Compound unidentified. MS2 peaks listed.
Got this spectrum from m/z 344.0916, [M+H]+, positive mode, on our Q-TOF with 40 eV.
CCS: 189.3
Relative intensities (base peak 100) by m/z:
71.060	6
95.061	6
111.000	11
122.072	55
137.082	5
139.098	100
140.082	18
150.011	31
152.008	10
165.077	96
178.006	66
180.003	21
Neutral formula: C16H14ClN5O2
Annotated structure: CN(C)c1nccc(NC(=O)c2cc(-c3cccc(Cl)c3)no2)n1
Which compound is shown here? 3-(3-chlorophenyl)-N-[2-(dimethylamino)pyrimidin-4-yl]-1,2-oxazole-5-carboxamide
